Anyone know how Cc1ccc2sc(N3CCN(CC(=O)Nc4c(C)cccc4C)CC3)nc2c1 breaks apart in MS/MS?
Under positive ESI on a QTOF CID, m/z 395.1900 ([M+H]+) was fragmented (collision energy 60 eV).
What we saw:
strong (>30%): 165.0495 [C8H9N2S+] 191.0647 [C10H11N2S+]
medium (5-30%): 80.0509 [C5H6N+] 82.0664 [C5H8N+] 123.0273 131.0740 [C9H9N+] 150.0370 [C8H8NS+] 164.0540 177.0494 [C9H9N2S+] 189.0492 [C10H9N2S+] 203.0643 [C11H11N2S+] 217.0805 [C12H13N2S+]
